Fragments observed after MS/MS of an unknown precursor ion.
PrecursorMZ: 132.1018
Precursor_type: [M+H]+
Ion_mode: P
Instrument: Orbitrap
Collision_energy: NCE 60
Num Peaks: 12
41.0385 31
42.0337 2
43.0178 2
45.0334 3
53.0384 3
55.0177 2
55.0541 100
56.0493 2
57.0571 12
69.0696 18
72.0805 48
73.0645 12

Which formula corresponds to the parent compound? C6H13NO2
Structure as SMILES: C(C(=O)O)C(N)C(C)C
What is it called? 3-amino-4-methylpentanoic acid
